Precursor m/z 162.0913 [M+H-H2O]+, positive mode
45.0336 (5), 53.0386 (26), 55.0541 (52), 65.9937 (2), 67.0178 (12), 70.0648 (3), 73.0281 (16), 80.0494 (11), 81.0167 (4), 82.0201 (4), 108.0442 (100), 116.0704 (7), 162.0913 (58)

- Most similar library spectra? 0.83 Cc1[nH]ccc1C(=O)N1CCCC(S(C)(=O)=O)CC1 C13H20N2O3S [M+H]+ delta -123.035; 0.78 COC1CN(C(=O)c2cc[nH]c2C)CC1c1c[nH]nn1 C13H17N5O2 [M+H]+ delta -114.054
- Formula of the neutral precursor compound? C10H13NO2
- Proposed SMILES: Cc1c(C(=O)O)ccn1CC1CC1
- Instrument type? Orbitrap ID-X, MSn scans merged into one pseudo-MS2
- Collision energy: merged NCE 20/30/40/60
